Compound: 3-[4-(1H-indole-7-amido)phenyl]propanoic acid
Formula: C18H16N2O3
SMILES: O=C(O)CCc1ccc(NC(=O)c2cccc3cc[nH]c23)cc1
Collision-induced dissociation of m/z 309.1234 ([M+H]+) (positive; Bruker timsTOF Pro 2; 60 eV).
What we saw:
89.0392	22
91.0548	5
116.0499	100
118.0654	4
144.0451	10
Ion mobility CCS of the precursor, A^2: 178.0
